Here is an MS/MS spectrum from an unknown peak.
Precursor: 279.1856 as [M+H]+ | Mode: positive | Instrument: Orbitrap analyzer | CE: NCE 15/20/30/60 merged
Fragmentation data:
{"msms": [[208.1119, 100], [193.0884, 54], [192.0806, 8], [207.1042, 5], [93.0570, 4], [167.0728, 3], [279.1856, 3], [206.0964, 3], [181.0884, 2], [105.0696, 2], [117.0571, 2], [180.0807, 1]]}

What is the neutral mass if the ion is [M+H]+? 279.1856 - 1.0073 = 278.1783 Da.
Mass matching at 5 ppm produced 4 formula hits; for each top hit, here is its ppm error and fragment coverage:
C19H22N2 +0.1 ppm, 100%
C9H20F2N8 +1.5 ppm, 66%
C16H23FN2O -4.0 ppm, 4%
We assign C19H22N2, which fits the MS/MS peaks best (+0.1 ppm; RDBE = 10).
Diagnostic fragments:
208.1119 C15H14N+, loss of pyrrolidine (C4H9N)
207.1042 C15H13N+, loss of C4H10N
193.0884 C14H11N+, loss of C5H12N
192.0806 C14H10N+, loss of C5H13N
The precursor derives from triprolidine (C19H22N2), SMILES c1(C(=CCN2CCCC2)c2ccc(C)cc2)ccccn1.
So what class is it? Benzenoids > Benzene and substituted derivatives > Styrenes
